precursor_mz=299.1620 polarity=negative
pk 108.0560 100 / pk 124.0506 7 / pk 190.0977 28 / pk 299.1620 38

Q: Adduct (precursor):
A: [M-H]-
Q: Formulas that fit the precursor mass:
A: C15H20N6O (-1.9 ppm), C17H29ClS (+4.8 ppm), C14H24F4O2 (-6.6 ppm); 20 CHNOPSFCl formulas within 10 ppm
Q: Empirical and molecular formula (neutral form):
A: C15H20N6O
Q: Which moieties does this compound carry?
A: amide, pyrrolidine, pyrazole
Q: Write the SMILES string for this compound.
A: Cc1cc(C(=O)N2CCCC2Cn2cc(C3CC3)nn2)[nH]n1
Q: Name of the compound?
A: 4-cyclopropyl-1-{[(2S)-1-(3-methyl-1H-pyrazole-5-carbonyl)pyrrolidin-2-yl]methyl}-1H-1,2,3-triazole
Q: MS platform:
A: Bruker timsTOF Pro 2
Q: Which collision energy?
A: 20 eV
Q: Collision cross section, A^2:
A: 197.9
